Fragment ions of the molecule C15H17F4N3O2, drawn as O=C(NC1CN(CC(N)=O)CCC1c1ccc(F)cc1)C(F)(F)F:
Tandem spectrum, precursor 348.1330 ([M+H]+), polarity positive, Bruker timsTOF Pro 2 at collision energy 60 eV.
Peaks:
Dominant (> 30 %):
109.0453 [C7H6F+] / 127.0548 / 146.0533 / 147.0609 [C10H8F+]
Intermediate (5–30 %):
115.0547 [C9H7+] / 121.0453 [C8H6F+] / 126.0169 [C3H3F3NO+] / 133.0454 / 135.0610 [C9H8F+] / 145.0453 [C10H6F+] / 149.0763 [C10H10F+] / 161.0736 / 162.0722 [C7H10F2NO+] / 175.0801 / 176.0867 [C11H11FN+] / 190.1031 [C12H13FN+]
Ion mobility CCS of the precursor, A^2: 176.2
